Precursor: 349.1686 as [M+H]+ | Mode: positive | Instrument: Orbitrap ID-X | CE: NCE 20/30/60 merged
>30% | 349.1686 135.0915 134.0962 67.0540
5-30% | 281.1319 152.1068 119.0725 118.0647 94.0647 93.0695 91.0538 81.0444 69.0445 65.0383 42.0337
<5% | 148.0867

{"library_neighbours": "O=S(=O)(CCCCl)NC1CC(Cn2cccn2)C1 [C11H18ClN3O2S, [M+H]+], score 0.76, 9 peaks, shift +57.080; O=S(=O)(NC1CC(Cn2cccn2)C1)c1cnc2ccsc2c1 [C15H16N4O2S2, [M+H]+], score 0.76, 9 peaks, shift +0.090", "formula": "C17H24N4O2S", "fragments": "135.0915 C8H11N2+, 134.0962 C9H12N+, 67.0540 C5H7+", "smiles": "Cc1ccc(S(=O)(=O)NC2CC(Cn3cccn3)C2)cc1N(C)C"}
